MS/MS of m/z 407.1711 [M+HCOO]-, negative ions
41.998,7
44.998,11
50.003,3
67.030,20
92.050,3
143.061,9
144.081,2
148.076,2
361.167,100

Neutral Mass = 362.1743
Candidate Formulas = C18H28F2O3S (+0.5 ppm), C15H26F4O5 (+3.5 ppm), C17H18N10 (+3.6 ppm), C21H22N4O2 (-3.8 ppm); 34 CHNOPSFCl formulas within 5 ppm
Formula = C21H22N4O2
Fragments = 361.167 C21H21N4O2-; 143.061 C9H7N2-; 67.030 C3H3N2-
Neutral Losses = CH2O2 (formic acid from the adduct) to 361.167
Groups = amide; benzene ring; imidazole
Smiles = Cc1cc(C)cc(C(=O)NCC(=O)NCc2ccccc2-n2ccnc2)c1
Instrument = Orbitrap ID-X
Collision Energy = NCE 15/20/60 merged
